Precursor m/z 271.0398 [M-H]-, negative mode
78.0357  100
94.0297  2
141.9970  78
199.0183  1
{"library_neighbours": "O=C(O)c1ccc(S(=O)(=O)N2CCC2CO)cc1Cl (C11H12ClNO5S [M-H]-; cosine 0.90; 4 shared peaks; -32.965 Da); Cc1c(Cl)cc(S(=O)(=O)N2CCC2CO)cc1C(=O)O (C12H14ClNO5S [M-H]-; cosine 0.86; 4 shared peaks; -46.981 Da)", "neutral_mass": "272.0467", "formula": "C10H12N2O5S", "fragments": "141.9970 C5H4NO2S-, 78.0357 C5H4N-", "smiles": "O=C(O)C1CC(O)CN1S(=O)(=O)c1cccnc1", "name": "(2R,4R)-4-hydroxy-1-(pyridine-3-sulfonyl)pyrrolidine-2-carboxylic acid", "instrument": "Bruker timsTOF Pro 2", "collision_energy": "40 eV"}
